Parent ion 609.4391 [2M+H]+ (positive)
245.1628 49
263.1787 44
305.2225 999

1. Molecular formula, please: C18H28N2O2
2. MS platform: Bruker timsTOF Pro 2
3. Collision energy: 40 eV
4. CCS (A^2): 247.4
